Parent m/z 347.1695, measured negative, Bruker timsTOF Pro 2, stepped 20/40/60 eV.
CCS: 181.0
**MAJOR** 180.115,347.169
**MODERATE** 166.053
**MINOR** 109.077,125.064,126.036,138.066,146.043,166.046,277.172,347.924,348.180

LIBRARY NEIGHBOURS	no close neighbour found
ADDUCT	[M-H]-
FORMULA	C15H23F3N4O2
FRAGMENTS	109.077 C6H9N2-
SMILES	Cc1noc(CC2CCCN(C(=O)NC(C(C)C)C(F)(F)F)C2)n1
